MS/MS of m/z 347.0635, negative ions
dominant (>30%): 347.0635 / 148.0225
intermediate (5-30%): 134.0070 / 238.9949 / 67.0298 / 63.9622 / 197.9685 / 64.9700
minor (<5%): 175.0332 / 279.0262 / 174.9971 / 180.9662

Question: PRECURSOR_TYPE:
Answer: [M-H]-
Question: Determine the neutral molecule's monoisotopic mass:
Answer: 348.0715
Question: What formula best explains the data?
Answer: C15H16N4O2S2
Question: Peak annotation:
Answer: 238.9949 C9H7N2O2S2-; 197.9685 C7H4NO2S2-; 134.0070 C7H4NS-; 67.0298 C3H3N2-; 63.9622 O2S-
Question: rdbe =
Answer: 10
Question: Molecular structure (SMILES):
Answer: O=S(=O)(NC1CC(Cn2cccn2)C1)c1cnc2ccsc2c1
Question: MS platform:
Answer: Orbitrap ID-X
Question: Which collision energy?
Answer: NCE 20/45/60 merged
